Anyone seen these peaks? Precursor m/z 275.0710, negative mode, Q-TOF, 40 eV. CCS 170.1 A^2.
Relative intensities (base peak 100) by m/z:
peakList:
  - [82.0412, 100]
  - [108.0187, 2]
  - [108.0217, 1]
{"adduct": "[M-H]-", "formula": "C13H13ClN4O", "precursor_ion": "C13H12ClN4O-", "fragments": "82.0412 C3H4N3-", "smiles": "O=C(Nc1cn[nH]c1)NC1(c2cccc(Cl)c2)CC1"}
